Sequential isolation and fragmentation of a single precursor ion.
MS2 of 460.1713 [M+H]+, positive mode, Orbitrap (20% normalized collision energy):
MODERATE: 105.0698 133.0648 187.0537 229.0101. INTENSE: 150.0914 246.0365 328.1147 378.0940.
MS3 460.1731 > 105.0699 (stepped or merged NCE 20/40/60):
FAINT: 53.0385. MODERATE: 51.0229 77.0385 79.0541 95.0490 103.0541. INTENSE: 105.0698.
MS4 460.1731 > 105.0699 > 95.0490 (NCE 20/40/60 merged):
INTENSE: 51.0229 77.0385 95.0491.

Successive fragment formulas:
C23H30N3O3S2+ -(C15H21N3O3S2)-> C8H9+
Question: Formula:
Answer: C23H29N3O3S2
Question: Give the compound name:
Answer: N-({4-[cyclohexyl(methyl)sulfamoyl]phenyl}carbamothioyl)-3-phenylpropanamide
Question: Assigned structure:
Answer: CN(C1CCCCC1)S(=O)(=O)c1ccc(NC(=S)NC(=O)CCc2ccccc2)cc1
